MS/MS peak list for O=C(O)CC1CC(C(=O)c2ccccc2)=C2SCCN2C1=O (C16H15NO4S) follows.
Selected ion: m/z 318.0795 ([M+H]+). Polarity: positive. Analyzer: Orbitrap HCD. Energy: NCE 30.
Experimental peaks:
105.033   100 = C7H5O+
196.043   54 = C9H10NO2S+
300.069   34 = C16H14NO3S+
134.096   14
318.080   10 = C16H16NO4S+
218.064   9 = C12H12NOS+
272.074   5 = C15H14NO2S+
